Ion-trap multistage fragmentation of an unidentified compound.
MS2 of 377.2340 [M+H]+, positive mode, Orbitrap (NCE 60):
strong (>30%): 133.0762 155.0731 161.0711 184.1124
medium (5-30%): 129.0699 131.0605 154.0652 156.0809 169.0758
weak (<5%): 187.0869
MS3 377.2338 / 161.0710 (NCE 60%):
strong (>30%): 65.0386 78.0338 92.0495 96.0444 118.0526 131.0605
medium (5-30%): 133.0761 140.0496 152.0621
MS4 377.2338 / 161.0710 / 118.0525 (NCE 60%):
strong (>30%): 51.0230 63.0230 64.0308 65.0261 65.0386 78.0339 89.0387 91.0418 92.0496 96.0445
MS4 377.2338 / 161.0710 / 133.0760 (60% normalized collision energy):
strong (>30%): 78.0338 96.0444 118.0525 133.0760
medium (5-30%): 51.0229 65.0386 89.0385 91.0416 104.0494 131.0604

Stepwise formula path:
C23H29N4O+, minus C14H20N2 gives C9H9N2O+, minus C2H3O gives C7H6N2+
C23H29N4O+, minus C14H20N2 gives C9H9N2O+, minus CO gives C8H9N2+
{"formula": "C23H28N4O", "smiles": "CCc1cccc2c(C3CCN(c4ncccc4C(=O)N(C)C)CC3)c[nH]c12"}
